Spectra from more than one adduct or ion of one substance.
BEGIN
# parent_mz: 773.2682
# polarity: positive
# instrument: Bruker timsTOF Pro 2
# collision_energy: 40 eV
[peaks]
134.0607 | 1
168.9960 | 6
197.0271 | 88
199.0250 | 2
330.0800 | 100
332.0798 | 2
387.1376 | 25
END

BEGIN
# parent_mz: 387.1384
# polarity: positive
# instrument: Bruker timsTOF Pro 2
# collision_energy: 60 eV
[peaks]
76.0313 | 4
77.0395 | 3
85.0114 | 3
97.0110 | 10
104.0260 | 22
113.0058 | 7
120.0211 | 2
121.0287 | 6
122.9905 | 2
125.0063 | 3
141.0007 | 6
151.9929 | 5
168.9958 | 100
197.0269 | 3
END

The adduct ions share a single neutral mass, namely 386.1305 from 773.2682 as [2M+H]+; 386.1311 from 387.1384 as [M+H]+.
Which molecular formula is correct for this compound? C20H22N2O4S
Assign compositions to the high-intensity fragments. from the [2M+H]+ precursor, 387.1376 C20H23N2O4S+, 330.0800 C17H16NO4S+, 197.0271 C9H9O3S+, 168.9960 C7H5O3S+
What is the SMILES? O=S(=O)(CC)c1ccccc1C(=O)Nc1cc(C(=O)NC2CC2)ccc1C
